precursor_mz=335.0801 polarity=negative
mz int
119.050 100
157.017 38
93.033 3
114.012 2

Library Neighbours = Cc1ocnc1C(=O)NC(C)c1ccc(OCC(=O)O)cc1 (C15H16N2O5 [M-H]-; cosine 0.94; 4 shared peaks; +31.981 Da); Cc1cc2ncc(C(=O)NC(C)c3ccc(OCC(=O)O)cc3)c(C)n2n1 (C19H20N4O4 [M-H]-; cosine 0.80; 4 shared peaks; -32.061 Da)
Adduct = [M-H]-
Neutral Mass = 336.0877
Candidate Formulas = C16H17ClN2O4 (-0.9 ppm), C12H18FN2O6P (-3.8 ppm), C15H12N8S (-9.5 ppm); 98 CHNOPSFCl formulas within 10 ppm
Formula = C16H17ClN2O4
Smiles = C(Oc1ccc(C(C)NC(=O)c2cc(Cl)cn2C)cc1)C(=O)O
Instrument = Bruker timsTOF Pro 2
Collision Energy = 40 eV
Ccs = 201.6
